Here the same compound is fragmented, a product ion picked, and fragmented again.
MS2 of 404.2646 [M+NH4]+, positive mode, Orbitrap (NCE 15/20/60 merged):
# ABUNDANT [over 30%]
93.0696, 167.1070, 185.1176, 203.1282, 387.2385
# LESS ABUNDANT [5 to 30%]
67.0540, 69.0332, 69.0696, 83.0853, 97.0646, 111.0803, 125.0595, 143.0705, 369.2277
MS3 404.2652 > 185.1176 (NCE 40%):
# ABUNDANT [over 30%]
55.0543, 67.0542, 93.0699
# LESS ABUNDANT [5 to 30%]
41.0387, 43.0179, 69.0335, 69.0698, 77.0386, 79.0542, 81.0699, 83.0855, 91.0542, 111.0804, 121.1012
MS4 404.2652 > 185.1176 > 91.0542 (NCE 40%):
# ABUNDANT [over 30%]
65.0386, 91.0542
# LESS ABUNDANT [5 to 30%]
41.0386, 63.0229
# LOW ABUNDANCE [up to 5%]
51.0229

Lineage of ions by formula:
C20H38NO7+ -(C10H21NO4)-> C10H17O3+ -(C3H10O3)-> C7H7+
Molecular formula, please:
C20H34O7
Which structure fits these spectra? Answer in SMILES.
CC(O)CC1CCC(C(C)C(=O)OC(C)CC2CCC(C(C)C(=O)O)O2)O1
